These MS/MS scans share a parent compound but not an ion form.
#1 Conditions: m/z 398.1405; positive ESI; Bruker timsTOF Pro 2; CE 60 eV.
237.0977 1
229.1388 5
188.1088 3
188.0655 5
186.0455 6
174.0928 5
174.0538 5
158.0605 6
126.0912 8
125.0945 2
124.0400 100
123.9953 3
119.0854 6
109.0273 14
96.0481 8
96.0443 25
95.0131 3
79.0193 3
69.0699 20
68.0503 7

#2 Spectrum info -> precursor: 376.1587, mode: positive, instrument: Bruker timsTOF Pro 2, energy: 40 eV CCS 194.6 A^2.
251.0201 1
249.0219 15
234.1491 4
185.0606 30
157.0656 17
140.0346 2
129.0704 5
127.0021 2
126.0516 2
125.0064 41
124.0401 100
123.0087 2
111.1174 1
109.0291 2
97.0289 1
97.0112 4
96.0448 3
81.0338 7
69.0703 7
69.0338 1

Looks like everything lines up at 375.1513 from 398.1405 as [M+Na]+; 375.1514 from 376.1587 as [M+H]+ neutral.
What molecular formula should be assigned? C20H25NO4S. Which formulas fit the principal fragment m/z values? from the [M+Na]+ precursor, 126.0912 C7H12NO+; 124.0400 C6H6NO2+; 109.0273 C6H5O2+; 96.0443 C5H6NO+; 69.0699 C5H9+. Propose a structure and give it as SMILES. S(=O)(=O)(Cc1ccoc1C(=O)NC1CCCCCCC1)c1ccccc1.
